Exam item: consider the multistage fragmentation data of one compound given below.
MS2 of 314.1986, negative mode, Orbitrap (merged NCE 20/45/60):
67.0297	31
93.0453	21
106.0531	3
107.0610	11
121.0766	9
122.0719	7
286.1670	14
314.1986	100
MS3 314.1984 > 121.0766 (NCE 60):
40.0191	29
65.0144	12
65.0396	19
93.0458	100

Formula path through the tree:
C17H24N5O- -(C10H15N3O)-> C7H9N2-
ADDUCT	[M-H]-
FORMULA	C17H25N5O
NAME	rac-(1R,2R)-2-{[(5-cyclobutyl-1H-pyrazol-3-yl)methyl]amino}-4-[(1H-pyrazol-1-yl)methyl]cyclopentan-1-ol
SMILES	OC1CC(Cn2cccn2)CC1NCc1cc(C2CCC2)[nH]n1
